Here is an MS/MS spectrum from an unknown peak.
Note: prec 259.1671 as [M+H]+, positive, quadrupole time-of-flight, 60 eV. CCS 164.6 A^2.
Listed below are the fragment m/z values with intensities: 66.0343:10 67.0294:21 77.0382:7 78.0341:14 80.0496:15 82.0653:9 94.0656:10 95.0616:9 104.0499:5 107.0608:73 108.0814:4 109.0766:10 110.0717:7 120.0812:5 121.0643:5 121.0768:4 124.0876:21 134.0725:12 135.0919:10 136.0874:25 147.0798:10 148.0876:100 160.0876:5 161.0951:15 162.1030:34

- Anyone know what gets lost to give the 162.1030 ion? C4H7N3
- Which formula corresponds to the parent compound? C13H18N6
- Detected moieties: aniline nitrogen; pyrimidine
- Proposed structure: c12nc(C)nn1CC(Nc1nc(C)cc(C)n1)CC2
